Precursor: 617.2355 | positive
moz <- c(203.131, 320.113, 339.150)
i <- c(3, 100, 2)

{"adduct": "[2M+Na]+", "formula": "C15H15N5O2", "groups": "amide, methoxy, pyridine, pyrazole, pyrimidine", "name": "N-[(4-methoxypyridin-2-yl)methyl]-5-methylpyrazolo[1,5-a]pyrimidine-3-carboxamide", "smiles": "COc1ccnc(CNC(=O)c2cnn3ccc(C)nc23)c1", "instrument": "Bruker timsTOF Pro 2", "collision_energy": "40 eV", "ccs": "253.3"}
